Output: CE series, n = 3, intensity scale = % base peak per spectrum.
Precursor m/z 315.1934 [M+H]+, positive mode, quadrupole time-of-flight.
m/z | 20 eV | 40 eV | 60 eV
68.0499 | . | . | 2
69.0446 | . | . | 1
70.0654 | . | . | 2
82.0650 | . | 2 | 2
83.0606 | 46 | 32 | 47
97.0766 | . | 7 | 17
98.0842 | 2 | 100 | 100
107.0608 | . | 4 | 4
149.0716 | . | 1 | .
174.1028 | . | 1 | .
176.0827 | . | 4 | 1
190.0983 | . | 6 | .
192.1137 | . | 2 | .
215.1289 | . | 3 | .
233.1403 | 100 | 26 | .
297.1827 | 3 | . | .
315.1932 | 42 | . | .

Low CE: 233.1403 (C12H17N4O+) most intense. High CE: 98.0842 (C5H10N2+) most intense.
- What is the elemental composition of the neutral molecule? C16H22N6O
- Enter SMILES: Cc1cc(C(=O)N2CCN(C)C(c3nccn3C)C2)nc(C)n1
